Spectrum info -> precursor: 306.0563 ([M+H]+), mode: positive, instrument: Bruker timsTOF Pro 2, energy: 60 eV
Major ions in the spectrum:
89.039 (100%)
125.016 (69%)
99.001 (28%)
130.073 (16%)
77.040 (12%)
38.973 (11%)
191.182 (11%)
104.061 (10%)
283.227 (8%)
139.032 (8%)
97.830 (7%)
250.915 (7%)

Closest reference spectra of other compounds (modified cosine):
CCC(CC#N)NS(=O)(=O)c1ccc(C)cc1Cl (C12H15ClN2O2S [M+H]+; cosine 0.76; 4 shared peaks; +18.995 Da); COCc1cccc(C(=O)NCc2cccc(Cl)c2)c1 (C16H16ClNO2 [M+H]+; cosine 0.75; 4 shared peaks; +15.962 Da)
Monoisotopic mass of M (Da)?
305.0489
Molecular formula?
C12H16ClNO4S
What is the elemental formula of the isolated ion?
C12H17ClNO4S+
Enter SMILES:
Cc1ccc(S(=O)(=O)NCC2(CO)COC2)cc1Cl
What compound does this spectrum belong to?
3-chloro-N-{[3-(hydroxymethyl)oxetan-3-yl]methyl}-4-methylbenzene-1-sulfonamide
